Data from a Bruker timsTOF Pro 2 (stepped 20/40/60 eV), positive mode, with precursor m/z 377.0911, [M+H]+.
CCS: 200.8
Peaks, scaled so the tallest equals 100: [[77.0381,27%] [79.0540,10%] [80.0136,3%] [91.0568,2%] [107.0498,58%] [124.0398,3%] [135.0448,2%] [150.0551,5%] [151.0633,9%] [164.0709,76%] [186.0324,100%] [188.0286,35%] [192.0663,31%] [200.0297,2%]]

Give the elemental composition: C18H17ClN2O5. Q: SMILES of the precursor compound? O=C(COc1ccccc1)NCC(=O)Nc1cc2c(cc1Cl)OCCO2.
